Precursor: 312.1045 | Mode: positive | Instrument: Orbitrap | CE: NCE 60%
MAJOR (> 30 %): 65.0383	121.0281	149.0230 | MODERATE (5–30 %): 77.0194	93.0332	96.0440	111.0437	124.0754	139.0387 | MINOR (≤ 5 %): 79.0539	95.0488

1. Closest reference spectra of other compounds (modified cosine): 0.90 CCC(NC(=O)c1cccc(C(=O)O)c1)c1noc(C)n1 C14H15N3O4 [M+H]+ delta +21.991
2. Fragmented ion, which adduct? [M+H]+
3. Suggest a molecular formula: C15H15F2NO4
4. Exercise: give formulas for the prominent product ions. 149.0230 C8H5O3+; 121.0281 C7H5O2+; 93.0332 C6H5O+; 77.0194 C3H3F2+; 65.0383 C5H5+
5. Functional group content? carboxylic acid, amide, benzene ring
6. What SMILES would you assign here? O=C(O)c1cccc(C(=O)NCC23OCCCC2C3(F)F)c1
